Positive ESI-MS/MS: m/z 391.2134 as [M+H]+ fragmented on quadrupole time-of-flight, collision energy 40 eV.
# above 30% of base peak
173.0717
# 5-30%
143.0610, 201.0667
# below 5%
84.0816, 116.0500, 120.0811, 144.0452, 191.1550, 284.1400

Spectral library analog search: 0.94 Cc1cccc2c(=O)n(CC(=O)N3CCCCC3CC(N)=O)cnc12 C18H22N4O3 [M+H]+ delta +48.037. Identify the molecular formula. C23H26N4O2. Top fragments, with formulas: 201.0667 C11H9N2O2+; 173.0717 C10H9N2O+; 144.0452 C9H6NO+; 143.0610 C9H7N2+; 84.0816 C5H10N+. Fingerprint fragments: 84.0816 = tetrahydropyridinium (piperidine type). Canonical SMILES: c12cccc(C)c1ncn(CC(=O)N1CCC(Nc3ccccc3C)CC1)c2=O. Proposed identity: 8-methyl-3-(2-{4-[(2-methylphenyl)amino]piperidin-1-yl}-2-oxoethyl)-3,4-dihydroquinazolin-4-one.
